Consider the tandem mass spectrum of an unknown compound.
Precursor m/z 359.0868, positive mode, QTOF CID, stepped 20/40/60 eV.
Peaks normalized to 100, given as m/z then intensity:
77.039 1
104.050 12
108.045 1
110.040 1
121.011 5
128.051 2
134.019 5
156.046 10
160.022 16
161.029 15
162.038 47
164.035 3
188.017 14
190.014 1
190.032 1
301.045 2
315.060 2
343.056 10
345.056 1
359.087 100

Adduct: [M+H]+
Formula: C18H15FN2O3S
Name: N-(2-fluoro-4,5-dimethoxyphenyl)-2-phenyl-1,3-thiazole-5-carboxamide
Smiles: COc1cc(F)c(NC(=O)c2cnc(-c3ccccc3)s2)cc1OC
